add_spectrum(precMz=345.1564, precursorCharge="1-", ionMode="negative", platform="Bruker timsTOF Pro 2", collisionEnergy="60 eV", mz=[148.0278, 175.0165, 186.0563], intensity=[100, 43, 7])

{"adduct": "[M-H]-", "neutral_mass": "346.1641", "candidate_formulas": "C13H27FO9 (-0.7 ppm), C17H22N4O4 (-1.2 ppm), C20H21F3N2 (-5.8 ppm), C17H27FO4S (+6.6 ppm); 55 CHNOPSFCl formulas within 10 ppm", "formula": "C17H22N4O4", "fragments": "175.0165 C8H3N2O3-; 148.0278 C7H4N2O2-", "smiles": "CN(C)C(=O)N1CCC(C(=O)Nc2ccc3c(c2)oc(=O)n3C)CC1"}
